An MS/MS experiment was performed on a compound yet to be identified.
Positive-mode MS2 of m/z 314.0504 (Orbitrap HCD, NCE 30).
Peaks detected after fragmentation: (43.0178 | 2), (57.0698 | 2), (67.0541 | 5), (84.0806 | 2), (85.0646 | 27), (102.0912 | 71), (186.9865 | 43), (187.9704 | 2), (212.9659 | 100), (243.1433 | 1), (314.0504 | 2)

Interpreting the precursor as [M+H]+ gives M = 314.0504 - 1.0073, i.e. 313.0431 Da.
Allowing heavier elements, C12H16BrN3O2 fits at +1.7 ppm (RDBE 6).
The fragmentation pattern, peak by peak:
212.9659 C7H6BrN2O+, loss of C5H11NO
186.9865 C6H8BrN2+, loss of C6H9NO2
102.0912 C5H12NO+, loss of C7H5BrN2O
85.0646 C5H9O+, loss of C7H8BrN3O
67.0541 C5H7+, loss of C7H10BrN3O2
Rough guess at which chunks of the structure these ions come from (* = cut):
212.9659 *C(=O)Nc1ccc(Br)c(C)n1
186.9865 *Nc1ccc(Br)c(C)n1
102.0912 *NCC1CCCO1
85.0646 *CC1CCCO1
Final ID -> Cc1nc(NC(=O)NCC2CCCO2)ccc1Br | C12H16BrN3O2
